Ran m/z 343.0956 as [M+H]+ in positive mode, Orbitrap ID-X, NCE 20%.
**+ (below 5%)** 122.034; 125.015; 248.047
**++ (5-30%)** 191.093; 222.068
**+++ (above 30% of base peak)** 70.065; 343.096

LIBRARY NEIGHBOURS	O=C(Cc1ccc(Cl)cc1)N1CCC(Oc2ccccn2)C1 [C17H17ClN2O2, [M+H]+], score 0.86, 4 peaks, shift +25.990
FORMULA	C17H15ClN4O2
DIAGNOSTIC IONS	125.015 = chlorobenzyl, 70.065 = pyrrolinium (proline/pyrrolidine immonium)
SMILES	C(C(=O)N1CCC(Oc2nccnc2C#N)C1)c1ccc(Cl)cc1
